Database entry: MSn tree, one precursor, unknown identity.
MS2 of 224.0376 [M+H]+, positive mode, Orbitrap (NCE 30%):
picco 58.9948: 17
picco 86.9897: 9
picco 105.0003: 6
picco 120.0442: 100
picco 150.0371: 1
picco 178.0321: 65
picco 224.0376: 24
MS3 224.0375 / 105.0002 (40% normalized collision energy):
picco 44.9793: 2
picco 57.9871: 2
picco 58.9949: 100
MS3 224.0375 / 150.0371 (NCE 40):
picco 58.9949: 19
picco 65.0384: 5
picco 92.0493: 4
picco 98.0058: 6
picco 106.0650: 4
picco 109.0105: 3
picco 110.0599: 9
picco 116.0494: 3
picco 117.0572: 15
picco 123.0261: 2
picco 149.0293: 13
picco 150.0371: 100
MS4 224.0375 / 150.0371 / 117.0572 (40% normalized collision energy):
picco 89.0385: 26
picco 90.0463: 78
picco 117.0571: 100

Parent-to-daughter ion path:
C10H10NO3S+, minus C7H5NO gives C3H5O2S+
C10H10NO3S+, minus C2H2O3 gives C8H8NS+, minus HS gives C8H7N+
formula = C10H9NO3S
class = Carboxylic acids and derivatives
name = Dihydroaeruginoic acid
smiles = O=C(O)C1CSC(c2ccccc2O)=N1
reported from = Zymoseptoria tritici, Septoria tritici
